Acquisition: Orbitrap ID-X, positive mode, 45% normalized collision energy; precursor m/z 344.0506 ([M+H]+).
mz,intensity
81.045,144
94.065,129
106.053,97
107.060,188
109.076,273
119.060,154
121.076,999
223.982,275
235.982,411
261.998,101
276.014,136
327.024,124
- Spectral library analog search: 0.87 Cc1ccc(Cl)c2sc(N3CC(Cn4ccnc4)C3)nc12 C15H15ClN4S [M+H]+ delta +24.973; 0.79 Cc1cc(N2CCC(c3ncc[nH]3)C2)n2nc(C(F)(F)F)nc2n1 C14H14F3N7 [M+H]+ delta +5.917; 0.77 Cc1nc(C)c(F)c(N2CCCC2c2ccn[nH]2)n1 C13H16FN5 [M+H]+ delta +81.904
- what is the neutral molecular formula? C15H14BrN5
- Can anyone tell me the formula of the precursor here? C15H15BrN5+
- Connectivity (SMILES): Brc1ccc2ncnc(N3CC(Cn4ccnc4)C3)c2c1
